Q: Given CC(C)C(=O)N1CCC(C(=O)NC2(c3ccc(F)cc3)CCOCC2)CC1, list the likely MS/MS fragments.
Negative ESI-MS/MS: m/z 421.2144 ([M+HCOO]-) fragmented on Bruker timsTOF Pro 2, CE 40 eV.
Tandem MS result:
86.061 10
154.123 14
220.078 3
249.161 5
288.140 37
305.167 4
375.209 100
CCS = 204.6
